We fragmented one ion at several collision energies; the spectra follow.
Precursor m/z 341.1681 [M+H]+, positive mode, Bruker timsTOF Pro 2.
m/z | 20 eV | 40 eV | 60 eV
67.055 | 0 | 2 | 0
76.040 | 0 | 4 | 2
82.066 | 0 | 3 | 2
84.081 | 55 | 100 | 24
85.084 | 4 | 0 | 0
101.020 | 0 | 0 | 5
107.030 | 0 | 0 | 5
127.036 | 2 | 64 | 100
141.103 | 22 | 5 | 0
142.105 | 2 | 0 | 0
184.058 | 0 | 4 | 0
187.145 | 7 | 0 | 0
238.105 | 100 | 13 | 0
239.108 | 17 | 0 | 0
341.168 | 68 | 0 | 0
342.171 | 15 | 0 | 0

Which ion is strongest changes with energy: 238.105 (C13H14F2NO+) at the low end, 127.036 (C7H5F2+) at the high end.
Which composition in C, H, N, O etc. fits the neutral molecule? C17H22F2N2O3
Tentative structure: CCOC(=O)N(C)C1CCN(C(=O)Cc2cc(F)ccc2F)CC1
Name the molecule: ethyl N-{1-[2-(2,5-difluorophenyl)acetyl]piperidin-4-yl}-N-methylcarbamate
